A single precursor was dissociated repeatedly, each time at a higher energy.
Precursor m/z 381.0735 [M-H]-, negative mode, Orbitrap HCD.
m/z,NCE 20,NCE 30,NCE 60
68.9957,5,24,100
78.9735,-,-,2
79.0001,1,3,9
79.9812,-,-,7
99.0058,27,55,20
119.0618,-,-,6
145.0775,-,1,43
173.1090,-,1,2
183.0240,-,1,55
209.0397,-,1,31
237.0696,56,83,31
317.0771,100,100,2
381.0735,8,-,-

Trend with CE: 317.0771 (C13H15F2N2O3S-) dominant early, 68.9957 (CF3-) dominant late.
{"fragments": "317.0771 C13H15F2N2O3S-; 99.0058 C2H2F3O-; 68.9957 CF3-", "formula": "C14H17F3N2O5S", "smiles": "NS(=O)(=O)c1ccc(N2CCCC(OCC(F)(F)F)C2)c(C(=O)O)c1"}
